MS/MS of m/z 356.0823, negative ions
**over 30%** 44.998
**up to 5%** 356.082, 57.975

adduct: [M+HCOO]-
candidate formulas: C7H14F5N5OS (+0.6 ppm), C10H16F2N3O4P (-1.8 ppm), C14H17NO5S (+4.4 ppm); 24 CHNOPSFCl formulas within 5 ppm
formula: C14H17NO5S
rdbe: 7
class: Organic oxygen compounds > Organooxygen compounds
smiles: CC1OC(Oc2ccc(CN=C=S)cc2)C(O)C(O)C1O
name: Moringin
instrument: Orbitrap ID-X
collision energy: 15% (normalized)
